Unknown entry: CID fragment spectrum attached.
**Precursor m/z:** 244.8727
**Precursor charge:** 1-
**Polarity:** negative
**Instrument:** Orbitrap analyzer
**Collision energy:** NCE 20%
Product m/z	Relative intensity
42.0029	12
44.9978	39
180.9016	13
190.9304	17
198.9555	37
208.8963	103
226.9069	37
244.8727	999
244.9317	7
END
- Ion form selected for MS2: [M-H]-
- Neutral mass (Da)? 245.8809
- Precursor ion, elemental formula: C6HCl4O2-
- What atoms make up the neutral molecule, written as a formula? C6H2Cl4O2
- Count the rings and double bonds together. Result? 4
- Can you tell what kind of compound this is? Benzenediols
- Moieties: phenol, benzene ring, aryl chloride
- Which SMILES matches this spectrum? c1(Cl)c(Cl)c(O)c(O)c(Cl)c1Cl
- What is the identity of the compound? Tetrachlorocatechol
